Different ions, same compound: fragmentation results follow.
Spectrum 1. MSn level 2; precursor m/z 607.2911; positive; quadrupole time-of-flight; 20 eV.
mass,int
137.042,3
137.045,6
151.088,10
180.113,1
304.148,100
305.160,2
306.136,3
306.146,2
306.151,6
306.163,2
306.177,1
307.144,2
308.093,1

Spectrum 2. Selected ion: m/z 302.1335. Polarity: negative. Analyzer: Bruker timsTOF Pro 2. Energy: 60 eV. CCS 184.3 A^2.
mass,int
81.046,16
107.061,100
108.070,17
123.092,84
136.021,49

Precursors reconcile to 303.1419 from 607.2911 as [2M+H]+, 303.1408 from 302.1335 as [M-H]-.
1. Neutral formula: C16H21N3OS
2. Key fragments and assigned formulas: from the [M-H]- precursor, 136.021 C7H6NS-; 123.092 C7H11N2-; 108.070 C6H8N2-; 107.061 C6H7N2-; 81.046 C4H5N2-
3. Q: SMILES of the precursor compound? CSc1ccc(CNC(=O)c2c(C)n[nH]c2C(C)C)cc1
